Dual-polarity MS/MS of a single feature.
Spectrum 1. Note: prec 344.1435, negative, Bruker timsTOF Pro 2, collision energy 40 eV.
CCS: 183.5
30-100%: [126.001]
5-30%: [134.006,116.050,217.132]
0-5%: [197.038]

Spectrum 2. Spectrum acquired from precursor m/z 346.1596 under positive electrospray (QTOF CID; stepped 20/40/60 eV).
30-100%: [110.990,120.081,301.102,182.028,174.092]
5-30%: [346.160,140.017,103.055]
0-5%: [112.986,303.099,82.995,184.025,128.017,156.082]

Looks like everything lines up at 345.1508 from 344.1435 as [M-H]-; 345.1523 from 346.1596 as [M+H]+ neutral.
Formula: C18H23N3O2S
Fragments: from the [M+H]+ precursor, 301.102 C16H17N2O2S+, 182.028 C8H8NO2S+, 174.092 C11H12NO+, 120.081 C8H10N+, 110.990 C5H3OS+
Smiles: CN(C)C(CNC(=O)CCNC(=O)c1ccsc1)c1ccccc1
